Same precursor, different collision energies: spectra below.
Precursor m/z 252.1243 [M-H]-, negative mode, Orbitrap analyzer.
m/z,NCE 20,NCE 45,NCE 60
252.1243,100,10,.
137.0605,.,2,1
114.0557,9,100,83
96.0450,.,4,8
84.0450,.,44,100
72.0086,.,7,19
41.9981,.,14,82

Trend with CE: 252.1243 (C13H18NO4-) dominant early, 84.0450 (C4H6NO-) dominant late.
FRAGMENTS	114.0557 C5H8NO2-; 84.0450 C4H6NO-; 72.0086 C2H2NO2-; 41.9981 CNO-
FORMULA	C13H19NO4
SMILES	C1CC2CC1C(C(=O)O)C2NC(=O)C1CCCO1
